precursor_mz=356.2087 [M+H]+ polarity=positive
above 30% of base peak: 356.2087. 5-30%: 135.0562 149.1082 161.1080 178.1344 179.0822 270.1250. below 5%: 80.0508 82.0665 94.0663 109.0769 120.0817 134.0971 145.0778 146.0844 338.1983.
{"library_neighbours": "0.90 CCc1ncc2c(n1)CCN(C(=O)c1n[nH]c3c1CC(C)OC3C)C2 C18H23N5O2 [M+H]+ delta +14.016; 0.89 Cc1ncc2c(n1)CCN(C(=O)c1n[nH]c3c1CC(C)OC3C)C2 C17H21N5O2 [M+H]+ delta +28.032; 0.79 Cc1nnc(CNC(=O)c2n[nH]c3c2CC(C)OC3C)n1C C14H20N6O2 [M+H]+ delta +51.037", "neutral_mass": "355.2008", "formula": "C19H25N5O2", "fragments": "179.0822 C9H11N2O2+, 161.1080 C10H13N2+, 135.0562 C7H7N2O+", "smiles": "CC1Cc2c(C(=O)N3CCc4nc(C(C)C)ncc4C3)n[nH]c2C(C)O1", "instrument": "Bruker timsTOF Pro 2", "collision_energy": "stepped 20/40/60 eV", "ccs": "197.7"}
